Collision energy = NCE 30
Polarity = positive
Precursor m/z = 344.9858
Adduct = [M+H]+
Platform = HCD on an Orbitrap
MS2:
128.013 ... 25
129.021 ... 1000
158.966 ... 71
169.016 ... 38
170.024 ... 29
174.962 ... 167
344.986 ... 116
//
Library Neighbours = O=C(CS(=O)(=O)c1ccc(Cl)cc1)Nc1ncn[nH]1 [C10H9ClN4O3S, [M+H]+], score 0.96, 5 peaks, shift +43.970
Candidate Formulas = C11H12Cl2F2N2S2 (-0.5 ppm), C13H10Cl2N2O3S (-1.1 ppm), C21H6Cl2O (-3.0 ppm), C11H8N2O7S2 (+3.6 ppm), C12H7ClF2N4S2 (+4.8 ppm); 63 CHNOPSFCl formulas within 5 ppm
Formula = C13H10Cl2N2O3S
Smiles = O=C(CS(=O)(=O)c1ccc(Cl)cc1)Nc1ccc(Cl)cn1
